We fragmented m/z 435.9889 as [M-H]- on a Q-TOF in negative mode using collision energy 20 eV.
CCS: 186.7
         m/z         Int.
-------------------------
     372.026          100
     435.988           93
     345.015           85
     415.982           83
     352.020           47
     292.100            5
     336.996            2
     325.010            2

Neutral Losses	FH (hydrogen fluoride) to 415.982
Formula	C16H13BrFN5O2S
Groups	aniline nitrogen, nitrile, sulfonamide, benzene ring, pyridine, aryl fluoride, aryl bromide
Smiles	c1cc2nnc(C(C)C)n2cc1NS(=O)(=O)c1cc(Br)c(C#N)cc1F
